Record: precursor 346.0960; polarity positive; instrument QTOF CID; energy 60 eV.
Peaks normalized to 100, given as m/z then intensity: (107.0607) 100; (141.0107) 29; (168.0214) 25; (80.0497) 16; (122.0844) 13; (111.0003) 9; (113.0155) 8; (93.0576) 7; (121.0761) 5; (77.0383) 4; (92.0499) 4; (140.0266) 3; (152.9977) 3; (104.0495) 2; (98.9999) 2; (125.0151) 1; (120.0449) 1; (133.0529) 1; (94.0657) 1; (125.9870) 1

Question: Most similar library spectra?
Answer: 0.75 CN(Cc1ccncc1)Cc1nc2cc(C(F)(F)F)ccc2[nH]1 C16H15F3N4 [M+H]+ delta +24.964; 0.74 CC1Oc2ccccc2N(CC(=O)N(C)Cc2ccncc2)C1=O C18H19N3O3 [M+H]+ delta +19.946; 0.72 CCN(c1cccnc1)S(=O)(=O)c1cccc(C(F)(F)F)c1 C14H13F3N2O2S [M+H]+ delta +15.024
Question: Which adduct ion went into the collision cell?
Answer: [M+H]+
Question: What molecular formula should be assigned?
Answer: C17H16ClN3O3
Question: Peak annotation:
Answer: 168.0214 C8H7ClNO+, 141.0107 C7H6ClO+, 122.0844 C7H10N2+, 107.0607 C6H7N2+, 80.0497 C5H6N+
Question: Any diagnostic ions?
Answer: 77.0383 = phenyl
Question: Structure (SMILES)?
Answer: CN(Cc1ccncc1)C(=O)CN1C(=O)COc2ccc(Cl)cc21
